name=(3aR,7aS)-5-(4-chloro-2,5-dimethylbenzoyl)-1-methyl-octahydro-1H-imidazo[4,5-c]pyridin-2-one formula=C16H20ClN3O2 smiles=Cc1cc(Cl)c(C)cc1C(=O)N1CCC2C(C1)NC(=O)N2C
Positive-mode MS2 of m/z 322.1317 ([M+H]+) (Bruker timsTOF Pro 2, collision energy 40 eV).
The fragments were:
#1 77.0394|31 C6H5+
#2 103.0547|142 C8H7+
#3 139.0312|496 C8H8Cl+
#4 167.0260|1000 C9H8ClO+
CCS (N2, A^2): 173.1
